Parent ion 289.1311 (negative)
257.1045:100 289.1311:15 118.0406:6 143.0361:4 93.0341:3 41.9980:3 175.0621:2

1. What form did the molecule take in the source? [M-H]-
2. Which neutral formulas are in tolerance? C14H18N4O3 (+1.7 ppm), C11H19FN4O4 (-2.3 ppm), C9H19ClN8O (+4.6 ppm), C13H23ClN2O3 (-4.6 ppm); 10 CHNOPSFCl formulas within 5 ppm
3. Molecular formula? C14H18N4O3
4. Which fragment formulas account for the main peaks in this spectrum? 257.1045 C13H13N4O2-, 143.0361 C7H3N4-, 118.0406 C6H4N3-
5. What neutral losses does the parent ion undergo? CH4O (methanol) to 257.1045
6. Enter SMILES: [nH]1cnc2nccc(C(=O)NCCC(C)(C)C(=O)OC)c12
7. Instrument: Orbitrap ID-X
8. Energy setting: 30% (normalized)
